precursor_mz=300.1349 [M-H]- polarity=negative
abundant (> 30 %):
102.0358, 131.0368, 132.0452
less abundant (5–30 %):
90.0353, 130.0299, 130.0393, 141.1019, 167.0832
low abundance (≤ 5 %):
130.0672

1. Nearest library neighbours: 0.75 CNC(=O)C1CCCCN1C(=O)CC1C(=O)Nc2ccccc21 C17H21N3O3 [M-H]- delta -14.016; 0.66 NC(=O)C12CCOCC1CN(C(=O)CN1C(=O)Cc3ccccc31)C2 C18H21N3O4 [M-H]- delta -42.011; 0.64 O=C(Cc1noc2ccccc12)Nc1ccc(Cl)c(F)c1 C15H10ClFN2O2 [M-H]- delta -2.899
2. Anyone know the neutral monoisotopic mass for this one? 301.1426
3. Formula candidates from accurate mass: C16H19N3O3 (-1.5 ppm), C8H21ClFN7O2 (-2.5 ppm), C14H18F3N3O (+6.6 ppm); 29 CHNOPSFCl formulas within 10 ppm
4. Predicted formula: C16H19N3O3
5. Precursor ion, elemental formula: C16H18N3O3-
6. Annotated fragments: 141.1019 C7H13N2O-, 132.0452 C8H6NO-, 131.0368 C8H5NO-, 130.0299 C8H4NO-, 102.0358 C7H4N-
7. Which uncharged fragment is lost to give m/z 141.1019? C9H5NO2
8. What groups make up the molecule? amide, nitrile, benzene ring, piperidine
9. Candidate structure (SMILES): CC1CCC(C(N)=O)CN1C(=O)COc1ccc(C#N)cc1
10. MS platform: Bruker timsTOF Pro 2
11. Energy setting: 40 eV
12. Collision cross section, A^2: 171.0
